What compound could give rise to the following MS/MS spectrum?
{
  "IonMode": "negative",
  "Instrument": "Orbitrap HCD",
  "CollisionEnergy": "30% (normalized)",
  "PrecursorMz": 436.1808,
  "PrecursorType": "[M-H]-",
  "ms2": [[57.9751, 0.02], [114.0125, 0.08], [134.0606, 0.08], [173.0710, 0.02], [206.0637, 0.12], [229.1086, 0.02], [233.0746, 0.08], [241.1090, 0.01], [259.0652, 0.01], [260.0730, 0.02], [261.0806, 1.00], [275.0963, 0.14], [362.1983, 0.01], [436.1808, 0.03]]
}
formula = C23H27N5O2S
smiles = CCc1cccc(C)c1NC(=O)CSc1nnc(CNC(=O)c2cccc(C)c2)n1C
